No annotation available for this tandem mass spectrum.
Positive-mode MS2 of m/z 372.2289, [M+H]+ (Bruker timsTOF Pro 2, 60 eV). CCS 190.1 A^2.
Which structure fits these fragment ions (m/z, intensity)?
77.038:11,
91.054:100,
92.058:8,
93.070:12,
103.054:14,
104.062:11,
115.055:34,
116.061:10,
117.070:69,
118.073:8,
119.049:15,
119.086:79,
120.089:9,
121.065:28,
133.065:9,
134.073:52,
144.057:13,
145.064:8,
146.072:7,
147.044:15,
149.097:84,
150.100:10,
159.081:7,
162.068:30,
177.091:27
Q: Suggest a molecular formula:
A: C21H29N3O3
Q: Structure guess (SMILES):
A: C(NC1CCCOC1c1nccn1CC)c1cc(OC)cc2c1OC(C)C2
